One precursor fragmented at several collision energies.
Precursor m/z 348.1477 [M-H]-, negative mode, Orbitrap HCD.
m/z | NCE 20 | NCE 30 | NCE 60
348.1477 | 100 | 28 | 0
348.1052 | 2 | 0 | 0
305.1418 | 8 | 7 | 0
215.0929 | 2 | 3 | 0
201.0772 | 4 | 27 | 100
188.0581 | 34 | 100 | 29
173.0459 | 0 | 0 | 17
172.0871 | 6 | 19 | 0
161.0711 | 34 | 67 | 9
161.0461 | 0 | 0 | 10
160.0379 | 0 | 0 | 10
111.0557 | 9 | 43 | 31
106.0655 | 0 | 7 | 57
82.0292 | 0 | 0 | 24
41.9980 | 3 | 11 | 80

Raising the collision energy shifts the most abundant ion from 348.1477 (C19H18N5O2-) to 201.0772 (C10H9N4O-).
fragments	201.0772 C10H9N4O-; 173.0459 C8H5N4O-; 160.0379 C7H4N4O-; 106.0655 C7H8N-; 41.9980 CNO-
formula	C19H19N5O2
smiles	c1ccc(NC(=O)Cn2nc(-c3cccnc3)n(C3CC3)c2=O)c(C)c1
